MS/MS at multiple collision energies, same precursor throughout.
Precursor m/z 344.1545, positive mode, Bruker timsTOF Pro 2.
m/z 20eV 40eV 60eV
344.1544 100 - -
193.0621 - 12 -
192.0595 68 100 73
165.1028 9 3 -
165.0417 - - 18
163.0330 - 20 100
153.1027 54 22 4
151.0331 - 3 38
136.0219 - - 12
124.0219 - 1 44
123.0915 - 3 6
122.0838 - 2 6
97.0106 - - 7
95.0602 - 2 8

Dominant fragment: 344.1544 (C17H22N5OS+) at low energy, 163.0330 (C8H7N2S+) at high energy.
{"adduct": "[M+H]+", "fragments": "192.0595 C9H10N3S+; 163.0330 C8H7N2S+; 153.1027 C8H13N2O+; 151.0331 C7H7N2S+", "formula": "C17H21N5OS", "smiles": "Cc1nc(NCC2CCOC2c2ccnn2C)c2c(C)csc2n1", "name": "2,5-dimethyl-N-{[(2R,3S)-2-(1-methyl-1H-pyrazol-5-yl)oxolan-3-yl]methyl}thieno[2,3-d]pyrimidin-4-amine"}
